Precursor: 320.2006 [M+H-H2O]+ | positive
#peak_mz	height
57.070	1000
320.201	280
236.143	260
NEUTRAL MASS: 337.2042
FORMULA: C22H27NO2
GROUPS: amide, alcohol, benzene ring, pyrrolidine
SMILES: c1ccc(C(O)(c2ccccc2)C2CCCN2C(=O)C(C)(C)C)cc1
INSTRUMENT: Orbitrap ID-X
COLLISION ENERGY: NCE 20
